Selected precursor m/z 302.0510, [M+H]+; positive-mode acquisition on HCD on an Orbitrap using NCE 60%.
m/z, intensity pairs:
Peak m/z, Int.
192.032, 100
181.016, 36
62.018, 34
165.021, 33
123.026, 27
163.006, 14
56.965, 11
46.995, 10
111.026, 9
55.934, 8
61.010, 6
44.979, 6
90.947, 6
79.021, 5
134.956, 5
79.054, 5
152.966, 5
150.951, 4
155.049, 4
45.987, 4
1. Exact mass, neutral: 301.0440
2. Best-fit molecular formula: C15H12ClN3S
3. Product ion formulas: 192.032 C9H7ClN3+; 165.021 C8H6ClN2+; 163.006 C8H4ClN2+; 123.026 C7H7S+; 111.026 C6H7S+
4. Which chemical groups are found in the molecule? benzene ring; thiophene; aryl chloride
5. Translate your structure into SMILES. Clc1ccc2nc(N3CCc4sccc4C3)cnc2c1
